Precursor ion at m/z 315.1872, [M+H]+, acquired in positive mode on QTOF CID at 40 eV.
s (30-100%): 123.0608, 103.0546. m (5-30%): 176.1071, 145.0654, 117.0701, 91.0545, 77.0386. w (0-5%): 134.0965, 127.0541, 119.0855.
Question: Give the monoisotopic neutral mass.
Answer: 314.1794
Question: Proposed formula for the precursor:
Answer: C19H24FN2O+
Question: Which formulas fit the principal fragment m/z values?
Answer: 176.1071 C11H14NO+; 123.0608 C8H8F+; 117.0701 C9H9+; 103.0546 C8H7+; 91.0545 C7H7+
Question: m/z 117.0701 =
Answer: C9H9+
Question: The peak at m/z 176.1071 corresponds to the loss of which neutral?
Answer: C8H10FN
Question: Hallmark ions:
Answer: 91.0545 = benzyl/tropylium, 77.0386 = phenyl
Question: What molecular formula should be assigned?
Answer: C19H23FN2O
Question: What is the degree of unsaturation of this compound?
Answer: 9
Question: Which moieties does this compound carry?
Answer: amide, primary amine, benzene ring, aryl fluoride
Question: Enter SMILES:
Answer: CC(c1ccccc1F)N(C)C(=O)CCC(N)c1ccccc1
